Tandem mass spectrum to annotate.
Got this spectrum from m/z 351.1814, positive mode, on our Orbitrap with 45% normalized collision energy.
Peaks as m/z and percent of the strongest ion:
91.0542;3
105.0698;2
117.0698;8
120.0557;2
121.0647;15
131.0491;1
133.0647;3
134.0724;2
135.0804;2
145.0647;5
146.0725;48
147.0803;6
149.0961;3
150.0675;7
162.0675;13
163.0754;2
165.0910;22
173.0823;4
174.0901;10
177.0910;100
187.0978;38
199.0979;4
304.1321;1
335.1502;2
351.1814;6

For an [M+H]+ ion, the uncharged species has mass 351.1814 - 1.0073 = 350.1741 Da.
At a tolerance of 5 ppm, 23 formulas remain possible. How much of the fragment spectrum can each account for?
C20H22N4O2 -0.4 ppm, 100%
C10H20F2N10O2 +0.7 ppm, 84%
C11H24FN8O2P -0.8 ppm, 98%
C17H23FN4O3 -3.7 ppm, 100%
Fragment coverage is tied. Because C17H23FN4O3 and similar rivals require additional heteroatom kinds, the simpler C20H22N4O2 is chosen (-0.4 ppm; RDBE 12).
How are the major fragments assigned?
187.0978 C10H11N4+, loss of C10H12O2
177.0910 C11H13O2+, loss of C9H10N4
174.0901 C9H10N4+, loss of C11H13O2
165.0910 C10H13O2+, loss of C10H10N4
162.0675 C10H10O2+, loss of C10H13N4
150.0675 C9H10O2+, loss of C11H13N4
146.0725 C10H10O+, loss of C10H13N4O
121.0647 C8H9O+, loss of C12H14N4O; methoxybenzyl
117.0698 C9H9+, loss of C11H14N4O2
Structural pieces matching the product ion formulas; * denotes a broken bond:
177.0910 *CCc1cc(OC)c(OC)cc1C*
174.0901 *N(*)c1nccn2nc(C3CC3)cc12
In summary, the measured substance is COc1cc2c(cc1OC)CN(c1nccn3nc(C4CC4)cc13)CC2, of composition C20H22N4O2.
